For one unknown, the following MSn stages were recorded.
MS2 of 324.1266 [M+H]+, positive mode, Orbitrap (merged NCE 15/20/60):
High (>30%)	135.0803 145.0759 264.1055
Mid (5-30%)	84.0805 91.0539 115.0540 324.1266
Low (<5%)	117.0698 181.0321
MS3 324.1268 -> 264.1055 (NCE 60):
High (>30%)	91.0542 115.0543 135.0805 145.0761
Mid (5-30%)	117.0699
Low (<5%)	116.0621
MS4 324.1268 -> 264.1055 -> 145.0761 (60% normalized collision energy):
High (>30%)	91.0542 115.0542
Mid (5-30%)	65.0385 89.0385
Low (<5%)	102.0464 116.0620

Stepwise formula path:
C16H22NO4S+ -(C2H4O2)-> C14H18NO2S+
FORMULA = C16H21NO4S
SMILES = C1CCC(CC(=O)O)N(S(=O)(=O)c2ccc3c(c2)CCC3)C1
